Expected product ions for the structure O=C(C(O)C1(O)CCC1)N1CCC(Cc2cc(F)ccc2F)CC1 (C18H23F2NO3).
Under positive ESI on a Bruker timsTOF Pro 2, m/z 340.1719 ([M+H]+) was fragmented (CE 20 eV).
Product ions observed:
```text
> 83.050, 0.03 (C5H7O+)
> 111.045, 0.03
> 127.036, 0.05 (C7H5F2+)
> 153.052, 0.05 (C9H7F2+)
> 210.110, 0.04 (C12H14F2N+)
> 212.125, 0.43 (C12H16F2N+)
> 238.104, 0.87 (C13H14F2NO+)
> 240.120, 0.04 (C13H16F2NO+)
> 276.156, 0.04 (C17H20F2N+)
> 304.152, 0.34 (C18H20F2NO+)
> 322.162, 1.00 (C18H22F2NO2+)
> 340.173, 0.47 (C18H24F2NO3+)
```
Ion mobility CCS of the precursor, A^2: 182.9
